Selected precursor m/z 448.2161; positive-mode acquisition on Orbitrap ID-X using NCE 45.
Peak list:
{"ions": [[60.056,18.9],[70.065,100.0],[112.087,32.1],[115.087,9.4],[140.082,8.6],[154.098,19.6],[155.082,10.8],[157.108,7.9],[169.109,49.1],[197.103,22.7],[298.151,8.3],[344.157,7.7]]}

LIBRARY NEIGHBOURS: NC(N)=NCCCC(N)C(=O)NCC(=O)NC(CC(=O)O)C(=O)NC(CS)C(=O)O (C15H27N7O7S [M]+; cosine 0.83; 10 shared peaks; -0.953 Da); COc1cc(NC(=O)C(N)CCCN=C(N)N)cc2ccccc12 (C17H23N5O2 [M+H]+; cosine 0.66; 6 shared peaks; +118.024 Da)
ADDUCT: [M+H]+
FORMULA: C16H29N7O8
NAME: Arg-gly-glu-ser
SMILES: C(CCC(=O)O)(NC(=O)CNC(=O)C(N)CCCN=C(N)N)C(=O)NC(CO)C(=O)O
